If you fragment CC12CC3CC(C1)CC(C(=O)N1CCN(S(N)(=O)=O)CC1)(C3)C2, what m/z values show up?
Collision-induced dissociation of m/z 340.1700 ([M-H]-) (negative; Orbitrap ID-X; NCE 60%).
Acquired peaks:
41.998|0.03, 61.970|0.04, 63.962|0.04, 77.965|1.00, 78.973|0.10, 79.981|0.12, 121.007|0.07, 191.144|0.03, 192.139|0.37, 218.154|0.13, 261.197|0.21
